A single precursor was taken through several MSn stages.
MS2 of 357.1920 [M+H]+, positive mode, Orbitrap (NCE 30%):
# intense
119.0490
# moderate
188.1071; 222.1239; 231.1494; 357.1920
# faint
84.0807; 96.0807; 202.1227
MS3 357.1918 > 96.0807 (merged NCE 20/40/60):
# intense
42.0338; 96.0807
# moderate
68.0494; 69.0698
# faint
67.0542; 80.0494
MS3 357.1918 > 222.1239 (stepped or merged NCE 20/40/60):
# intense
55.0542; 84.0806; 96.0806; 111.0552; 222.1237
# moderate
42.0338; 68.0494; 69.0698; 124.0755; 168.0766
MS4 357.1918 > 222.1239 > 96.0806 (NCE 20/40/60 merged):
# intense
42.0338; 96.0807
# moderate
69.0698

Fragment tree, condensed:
C19H25N4O3+ -(C13H15N3O3)-> C6H10N+
C19H25N4O3+ -(C8H9NO)-> C11H16N3O2+ -(C5H6N2O2)-> C6H10N+
Deduce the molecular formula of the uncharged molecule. C19H24N4O3. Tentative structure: c1(NC(=O)CN2CCC(NC(=O)c3ccccc3C)CC2)cc(C)on1.
